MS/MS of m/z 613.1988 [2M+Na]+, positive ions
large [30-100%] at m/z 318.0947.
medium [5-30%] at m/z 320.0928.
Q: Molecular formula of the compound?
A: C15H18FNO2S
Q: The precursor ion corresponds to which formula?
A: C30H36F2N2NaO4S2+
Q: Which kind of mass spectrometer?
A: Bruker timsTOF Pro 2
Q: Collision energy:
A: 20 eV
Q: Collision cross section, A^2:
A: 234.1
